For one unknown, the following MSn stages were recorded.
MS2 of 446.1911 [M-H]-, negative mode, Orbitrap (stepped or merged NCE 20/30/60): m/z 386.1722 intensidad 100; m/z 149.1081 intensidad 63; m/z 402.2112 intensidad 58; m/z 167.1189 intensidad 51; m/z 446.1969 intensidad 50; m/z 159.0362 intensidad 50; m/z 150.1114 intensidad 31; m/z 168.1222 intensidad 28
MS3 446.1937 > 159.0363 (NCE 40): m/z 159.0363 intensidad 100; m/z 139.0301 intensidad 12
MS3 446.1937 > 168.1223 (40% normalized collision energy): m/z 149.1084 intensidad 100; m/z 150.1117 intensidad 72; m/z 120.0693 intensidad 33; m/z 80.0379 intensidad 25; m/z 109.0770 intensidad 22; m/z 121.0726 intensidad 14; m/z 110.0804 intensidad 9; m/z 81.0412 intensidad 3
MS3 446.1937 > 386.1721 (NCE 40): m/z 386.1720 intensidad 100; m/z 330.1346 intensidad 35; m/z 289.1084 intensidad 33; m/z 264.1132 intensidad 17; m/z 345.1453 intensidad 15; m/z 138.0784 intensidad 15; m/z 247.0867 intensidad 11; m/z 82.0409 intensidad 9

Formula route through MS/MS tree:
C21H23F3N7O- -(C12H19F2N5O)-> C9H4FN2-
C21H23F3N7O- -(F3H3)-> C21H20N7O-
Neutral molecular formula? C21H24F3N7O. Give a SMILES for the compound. CNc1nc(C)nc(NC2CCCC(C(=O)NCc3ccc(C#N)cc3C(F)(F)F)C2)n1.
